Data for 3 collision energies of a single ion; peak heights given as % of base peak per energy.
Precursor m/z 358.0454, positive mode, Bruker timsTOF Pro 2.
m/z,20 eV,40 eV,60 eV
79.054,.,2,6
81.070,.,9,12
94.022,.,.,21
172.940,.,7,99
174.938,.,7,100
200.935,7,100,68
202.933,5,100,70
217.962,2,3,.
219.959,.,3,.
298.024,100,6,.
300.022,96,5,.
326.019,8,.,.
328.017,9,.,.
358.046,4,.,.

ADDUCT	[M+H]+
FORMULA	C15H17BrFNO3
SMILES	COC(=O)C1(NC(=O)c2cc(F)cc(Br)c2)CCCCC1
NAME	methyl 1-(3-bromo-5-fluorobenzamido)cyclohexane-1-carboxylate
